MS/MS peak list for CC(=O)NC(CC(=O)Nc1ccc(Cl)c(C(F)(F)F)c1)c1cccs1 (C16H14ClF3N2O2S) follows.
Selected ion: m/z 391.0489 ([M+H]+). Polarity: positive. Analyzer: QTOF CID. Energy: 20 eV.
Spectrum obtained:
111.0266|100 "C6H7S+", 137.0061|24, 154.0325|31 "C7H8NOS+", 196.0431|30 "C9H10NO2S+", 221.9930|3 "C8H4ClF3NO+", 248.0082|5 "C10H6ClF3NO+", 265.0350|4 "C10H9ClF3N2O+", 290.0014|54, 332.0120|26 "C14H10ClF3NOS+"
Ion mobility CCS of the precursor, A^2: 191.0
